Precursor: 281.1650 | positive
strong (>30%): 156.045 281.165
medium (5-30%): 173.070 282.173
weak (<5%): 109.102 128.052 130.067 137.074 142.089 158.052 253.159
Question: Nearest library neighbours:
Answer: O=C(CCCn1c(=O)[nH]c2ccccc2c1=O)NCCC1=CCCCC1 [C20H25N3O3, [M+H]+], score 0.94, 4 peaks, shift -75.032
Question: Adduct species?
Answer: [M+H-H2O]+
Question: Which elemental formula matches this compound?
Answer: C18H22N2O2
Question: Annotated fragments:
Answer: 173.070 C10H9N2O+; 156.045 C10H6NO+; 109.102 C8H13+
Question: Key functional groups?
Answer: amide; alcohol; benzene ring; pyridine
Question: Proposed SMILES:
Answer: O=C(NCC1(O)CCCCCC1)c1cccc2ncccc12
Question: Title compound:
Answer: N-[(1-hydroxycycloheptyl)methyl]quinoline-5-carboxamide
Question: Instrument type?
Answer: Bruker timsTOF Pro 2
Question: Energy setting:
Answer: 20 eV
Question: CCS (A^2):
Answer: 167.8
